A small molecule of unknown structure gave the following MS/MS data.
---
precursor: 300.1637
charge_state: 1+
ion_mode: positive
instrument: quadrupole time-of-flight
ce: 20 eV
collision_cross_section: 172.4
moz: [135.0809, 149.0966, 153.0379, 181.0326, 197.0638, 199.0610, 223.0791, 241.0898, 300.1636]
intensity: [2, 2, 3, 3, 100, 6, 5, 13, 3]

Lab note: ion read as [M+H]+, so M = 300.1637 - 1.0073 = 299.1564 Da.
10 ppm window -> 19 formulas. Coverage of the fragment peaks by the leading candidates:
C8H25N7OS2 +0.7 ppm, 90%
C15H25NO3S +3.0 ppm, 96%
C16H18FN5 +6.0 ppm, 90%
C8H22FN7O2S +8.2 ppm, 94%
Most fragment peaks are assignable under C15H25NO3S, so it is kept (+3.0 ppm, RDBE 4).
Explaining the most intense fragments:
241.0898 C12H17O3S+, loss of C3H9N
223.0791 C12H15O2S+, loss of C3H11NO
197.0638 C10H13O2S+, loss of C5H13NO
181.0326 C9H9O2S+, loss of C6H17NO
Everything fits CCCNS(=O)(=O)c1cc(C(C)C)c(C)cc1OCC, a C15H25NO3S molecule.
